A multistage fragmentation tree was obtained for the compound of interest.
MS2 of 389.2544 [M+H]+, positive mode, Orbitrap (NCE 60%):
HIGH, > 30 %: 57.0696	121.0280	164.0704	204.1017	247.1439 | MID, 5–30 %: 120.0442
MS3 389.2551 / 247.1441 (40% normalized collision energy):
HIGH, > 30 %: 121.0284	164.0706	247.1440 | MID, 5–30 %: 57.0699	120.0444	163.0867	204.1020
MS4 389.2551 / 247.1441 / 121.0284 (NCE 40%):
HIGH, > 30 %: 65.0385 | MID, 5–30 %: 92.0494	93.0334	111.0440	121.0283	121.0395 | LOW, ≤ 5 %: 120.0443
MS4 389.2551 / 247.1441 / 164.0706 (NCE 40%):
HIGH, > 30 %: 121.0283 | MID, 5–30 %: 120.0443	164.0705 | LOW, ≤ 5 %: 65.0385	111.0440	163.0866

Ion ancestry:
C21H33N4O3+, minus C7H14N2O gives C14H19N2O2+
Question: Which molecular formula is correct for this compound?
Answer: C21H32N4O3
Question: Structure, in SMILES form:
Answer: CC(C)(C)C(=O)Nc1ccc(C(=O)NCCNC(=O)NC2CCCCC2)cc1
Question: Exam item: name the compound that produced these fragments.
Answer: N-(2-(3-cyclohexylureido)ethyl)-4-pivalamidobenzamide
